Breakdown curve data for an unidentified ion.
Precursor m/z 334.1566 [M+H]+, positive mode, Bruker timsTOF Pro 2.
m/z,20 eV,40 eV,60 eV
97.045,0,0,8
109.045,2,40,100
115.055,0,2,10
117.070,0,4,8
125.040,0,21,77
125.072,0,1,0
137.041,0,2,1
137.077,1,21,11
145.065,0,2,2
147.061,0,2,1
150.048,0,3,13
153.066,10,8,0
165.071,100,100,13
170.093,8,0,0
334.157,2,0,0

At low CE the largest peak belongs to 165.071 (C10H10FO+); by high CE, 109.045 (C7H6F+) is largest.
1. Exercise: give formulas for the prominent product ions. 165.071 C10H10FO+, 137.077 C9H10F+, 125.040 C7H6FO+, 115.055 C9H7+, 109.045 C7H6F+
2. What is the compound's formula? C17H20FN3O3
3. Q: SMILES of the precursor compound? Cc1noc(CCCC(=O)NC2CCCOc3cc(F)ccc32)n1
4. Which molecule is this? N-(8-fluoro-2,3,4,5-tetrahydro-1-benzoxepin-5-yl)-4-(3-methyl-1,2,4-oxadiazol-5-yl)butanamide
